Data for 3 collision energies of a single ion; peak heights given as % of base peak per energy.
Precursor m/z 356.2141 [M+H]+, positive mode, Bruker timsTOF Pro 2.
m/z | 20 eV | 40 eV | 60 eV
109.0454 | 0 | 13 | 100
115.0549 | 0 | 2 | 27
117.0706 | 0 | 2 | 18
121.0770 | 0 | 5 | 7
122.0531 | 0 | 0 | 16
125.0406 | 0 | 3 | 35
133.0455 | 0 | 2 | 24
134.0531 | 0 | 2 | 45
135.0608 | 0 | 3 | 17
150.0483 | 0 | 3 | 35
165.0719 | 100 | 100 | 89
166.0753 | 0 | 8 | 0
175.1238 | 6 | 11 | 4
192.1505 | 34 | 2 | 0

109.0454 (C7H6F+) becomes the base peak at high energy, while 165.0719 (C10H10FO+) holds that role at low energy.
formula	C21H26FN3O
smiles	COc1ccc2c(c1F)CCC2NC1CCN(Cc2ccccn2)CC1
